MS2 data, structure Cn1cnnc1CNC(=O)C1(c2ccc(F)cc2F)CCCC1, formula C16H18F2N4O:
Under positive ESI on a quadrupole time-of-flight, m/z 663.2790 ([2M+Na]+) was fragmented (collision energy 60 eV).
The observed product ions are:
113.0823, Intensität 13 (C4H9N4+)
138.1018, Intensität 13
169.0059, Intensität 38 (C9H3FNaO+)
343.1336, Intensität 100 (C16H18F2N4NaO+)
